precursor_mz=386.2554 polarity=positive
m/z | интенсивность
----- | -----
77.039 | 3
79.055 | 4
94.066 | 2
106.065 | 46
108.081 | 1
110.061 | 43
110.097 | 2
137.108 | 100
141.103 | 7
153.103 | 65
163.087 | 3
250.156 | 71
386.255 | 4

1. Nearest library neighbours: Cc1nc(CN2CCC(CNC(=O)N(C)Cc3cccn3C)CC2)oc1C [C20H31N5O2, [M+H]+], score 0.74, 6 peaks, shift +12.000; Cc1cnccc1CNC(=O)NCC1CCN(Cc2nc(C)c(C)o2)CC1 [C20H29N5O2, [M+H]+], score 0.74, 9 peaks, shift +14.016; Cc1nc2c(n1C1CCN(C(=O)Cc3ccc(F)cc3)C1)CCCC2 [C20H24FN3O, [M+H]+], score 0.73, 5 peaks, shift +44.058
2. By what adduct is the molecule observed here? [M+H]+
3. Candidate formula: C21H31N5O2
4. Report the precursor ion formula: C21H32N5O2+
5. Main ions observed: 250.156 C13H20N3O2+; 153.103 C8H13N2O+; 137.108 C8H13N2+; 110.061 C6H8NO+; 106.065 C7H8N+
6. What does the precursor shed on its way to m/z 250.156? C8H12N2
7. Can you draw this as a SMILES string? Cc1ccc(CN(C)C(=O)NCC2CCN(Cc3nc(C)c(C)o3)CC2)nc1
8. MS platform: Bruker timsTOF Pro 2
9. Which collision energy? stepped 20/40/60 eV
10. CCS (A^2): 198.5
